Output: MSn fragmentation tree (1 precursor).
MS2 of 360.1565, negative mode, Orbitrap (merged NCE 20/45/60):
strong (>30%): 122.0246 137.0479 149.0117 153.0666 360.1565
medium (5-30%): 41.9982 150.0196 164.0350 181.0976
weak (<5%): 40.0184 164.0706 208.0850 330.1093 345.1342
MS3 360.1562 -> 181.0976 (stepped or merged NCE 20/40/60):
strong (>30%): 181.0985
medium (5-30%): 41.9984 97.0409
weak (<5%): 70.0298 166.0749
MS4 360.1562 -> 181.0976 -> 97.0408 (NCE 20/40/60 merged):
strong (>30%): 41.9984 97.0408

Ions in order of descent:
C18H22N3O5- -(C9H9NO3)-> C9H13N2O2- -(C5H8O)-> C4H5N2O-
adduct: [M-H]-
formula: C18H23N3O5
smiles: COc1ccc(NC(=O)C(C)N2C(=O)NC3(CCCC3)C2=O)cc1OC
